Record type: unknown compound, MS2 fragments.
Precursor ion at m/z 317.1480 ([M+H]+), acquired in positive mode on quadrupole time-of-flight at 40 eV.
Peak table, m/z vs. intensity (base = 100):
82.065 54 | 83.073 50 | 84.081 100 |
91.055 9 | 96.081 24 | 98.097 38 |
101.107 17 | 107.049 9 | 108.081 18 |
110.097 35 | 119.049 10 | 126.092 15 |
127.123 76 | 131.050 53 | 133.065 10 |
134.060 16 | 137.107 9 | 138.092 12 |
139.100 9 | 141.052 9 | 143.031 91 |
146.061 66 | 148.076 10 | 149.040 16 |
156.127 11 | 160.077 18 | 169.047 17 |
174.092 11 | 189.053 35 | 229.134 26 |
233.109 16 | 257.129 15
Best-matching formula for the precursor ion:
C15H20F3N2O2+
Dominant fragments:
189.053 C9H8F3O+, 131.050 C9H7O+, 127.123 C7H15N2+, 110.097 C7H12N+, 98.097 C6H12N+, 84.081 C5H10N+, 83.073 C5H9N+, 82.065 C5H8N+
Neutral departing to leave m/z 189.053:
C6H12N2O
Formula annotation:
C15H19F3N2O2
Which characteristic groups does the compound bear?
amide, primary amine, benzene ring, pyrrolidine, trifluoromethyl
SMILES:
CC(Oc1ccccc1C(F)(F)F)C(=O)N1CCC(CN)C1
